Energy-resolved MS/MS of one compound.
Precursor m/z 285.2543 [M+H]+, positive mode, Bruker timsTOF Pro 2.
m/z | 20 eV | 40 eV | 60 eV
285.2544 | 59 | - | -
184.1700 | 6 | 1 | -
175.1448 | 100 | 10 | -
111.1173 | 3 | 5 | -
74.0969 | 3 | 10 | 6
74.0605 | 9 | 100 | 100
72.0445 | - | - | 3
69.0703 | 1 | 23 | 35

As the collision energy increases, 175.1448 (C8H19N2O2+) gives way to 74.0605 (C3H8NO+) as the dominant ion.
{"fragments": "175.1448 C8H19N2O2+; 74.0605 C3H8NO+; 69.0703 C5H9+", "formula": "C16H32N2O2", "smiles": "CC(C)CNC(=O)CN(CCO)C(C)C1CCCCC1", "name": "2-[(1-cyclohexylethyl)(2-hydroxyethyl)amino]-N-(2-methylpropyl)acetamide"}
